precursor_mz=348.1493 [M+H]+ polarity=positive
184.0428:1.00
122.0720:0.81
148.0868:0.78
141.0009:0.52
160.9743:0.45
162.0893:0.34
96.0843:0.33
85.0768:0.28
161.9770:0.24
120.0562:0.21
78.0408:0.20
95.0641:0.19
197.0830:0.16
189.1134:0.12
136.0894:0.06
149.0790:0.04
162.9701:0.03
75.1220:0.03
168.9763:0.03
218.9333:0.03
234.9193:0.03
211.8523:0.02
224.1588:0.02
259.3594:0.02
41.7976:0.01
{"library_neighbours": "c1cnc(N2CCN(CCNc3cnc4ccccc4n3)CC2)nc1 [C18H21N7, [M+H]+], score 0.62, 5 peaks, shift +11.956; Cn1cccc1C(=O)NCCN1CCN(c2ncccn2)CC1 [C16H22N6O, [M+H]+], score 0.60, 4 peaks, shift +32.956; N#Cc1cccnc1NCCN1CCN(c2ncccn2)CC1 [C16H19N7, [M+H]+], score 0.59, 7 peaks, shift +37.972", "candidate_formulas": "C16H21N5O2S (+1.2 ppm), C10H23F2N5O4S (-5.4 ppm), C17H22N3O3P (+6.2 ppm); 63 CHNOPSFCl formulas within 10 ppm", "formula": "C16H21N5O2S", "fragments": "184.0428 C8H10NO2S+, 148.0868 C8H10N3+, 122.0720 C6H8N3+", "smiles": "O=S(=O)(NCCN1CCN(c2cnccn2)CC1)c1ccccc1", "instrument": "Bruker timsTOF Pro 2", "collision_energy": "40 eV", "ccs": "182.3"}
